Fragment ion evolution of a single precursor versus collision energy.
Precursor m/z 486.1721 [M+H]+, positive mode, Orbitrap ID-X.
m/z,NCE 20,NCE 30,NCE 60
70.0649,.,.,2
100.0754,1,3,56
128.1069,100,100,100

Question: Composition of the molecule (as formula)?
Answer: C24H25ClFN5O3
Question: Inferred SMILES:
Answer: C=CC(=O)Nc1cc2c(Nc3ccc(F)c(Cl)c3)ncnc2cc1OCCCN1CCOCC1
Question: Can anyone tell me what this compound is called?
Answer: Canertinib
